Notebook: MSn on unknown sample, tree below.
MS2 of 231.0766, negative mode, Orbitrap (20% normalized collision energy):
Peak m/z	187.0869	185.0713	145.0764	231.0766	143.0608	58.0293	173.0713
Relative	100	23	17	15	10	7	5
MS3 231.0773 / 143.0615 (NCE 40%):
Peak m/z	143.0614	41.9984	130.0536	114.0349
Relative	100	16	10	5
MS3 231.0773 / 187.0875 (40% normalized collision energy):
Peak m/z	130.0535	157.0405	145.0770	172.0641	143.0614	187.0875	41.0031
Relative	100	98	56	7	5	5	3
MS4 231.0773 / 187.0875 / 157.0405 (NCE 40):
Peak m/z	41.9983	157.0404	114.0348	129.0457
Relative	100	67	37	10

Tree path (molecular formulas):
C12H11N2O3-, minus C3H4O3 gives C9H7N2-
C12H11N2O3-, minus CO2 gives C11H11N2O-, minus C2H6 gives C9H5N2O-
ADDUCT	[M-H]-
FORMULA	C12H12N2O3
SMILES	CC(=O)Nc1cccc2c1ccn2CC(=O)O
